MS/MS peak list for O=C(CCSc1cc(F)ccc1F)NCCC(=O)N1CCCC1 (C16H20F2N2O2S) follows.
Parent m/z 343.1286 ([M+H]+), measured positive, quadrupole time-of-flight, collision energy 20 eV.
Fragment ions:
+++ (> 30 %): 72.0808, 126.0919, 143.1187, 272.0560, 343.1296 | ++ (5–30 %): 230.0452, 274.0541 | + (≤ 5 %): 173.0239, 201.0181, 325.1184
